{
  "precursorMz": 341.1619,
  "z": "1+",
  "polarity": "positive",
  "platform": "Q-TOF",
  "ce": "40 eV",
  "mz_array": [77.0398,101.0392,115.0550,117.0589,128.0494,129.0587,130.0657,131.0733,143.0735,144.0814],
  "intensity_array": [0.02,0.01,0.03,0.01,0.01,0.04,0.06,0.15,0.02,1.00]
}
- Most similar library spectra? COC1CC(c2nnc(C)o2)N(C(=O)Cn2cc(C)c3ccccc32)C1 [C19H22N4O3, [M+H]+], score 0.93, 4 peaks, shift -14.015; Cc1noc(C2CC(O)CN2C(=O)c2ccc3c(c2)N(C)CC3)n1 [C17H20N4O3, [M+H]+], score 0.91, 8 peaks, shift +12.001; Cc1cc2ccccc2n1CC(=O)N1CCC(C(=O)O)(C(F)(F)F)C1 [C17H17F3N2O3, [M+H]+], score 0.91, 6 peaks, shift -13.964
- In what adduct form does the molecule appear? [M+H]+
- Formula: C18H20N4O3
- Annotate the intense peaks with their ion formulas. 144.0814 C10H10N+; 131.0733 C9H9N+; 130.0657 C9H8N+
- Which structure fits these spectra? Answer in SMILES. c1(C(=O)OCC)cnn(C)c1NC(=O)CN(C)c1cccc(C#C)c1
